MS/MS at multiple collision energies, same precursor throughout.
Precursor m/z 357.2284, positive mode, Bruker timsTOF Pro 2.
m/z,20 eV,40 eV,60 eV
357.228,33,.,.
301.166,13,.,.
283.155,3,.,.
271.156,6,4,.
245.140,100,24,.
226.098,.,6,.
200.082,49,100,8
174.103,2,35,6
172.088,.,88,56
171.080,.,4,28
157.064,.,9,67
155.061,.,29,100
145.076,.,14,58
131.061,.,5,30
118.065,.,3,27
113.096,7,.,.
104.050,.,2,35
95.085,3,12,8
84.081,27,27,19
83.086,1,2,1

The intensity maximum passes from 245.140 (C13H17N4O+) at low energy to 155.061 (C10H7N2+) at high energy.
Question: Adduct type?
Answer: [M+H]+
Question: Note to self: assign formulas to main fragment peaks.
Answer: 301.166 C16H21N4O2+; 245.140 C13H17N4O+; 200.082 C11H10N3O+; 174.103 C10H12N3+; 172.088 C10H10N3+; 171.080 C12H11O+; 157.064 C11H9O+; 155.061 C10H7N2+
Question: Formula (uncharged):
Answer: C20H28N4O2
Question: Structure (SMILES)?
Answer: c1cc(Nc2cnn(C)c2)cc(C(=O)N(CC)C2CCOC(C)(C)C2)c1
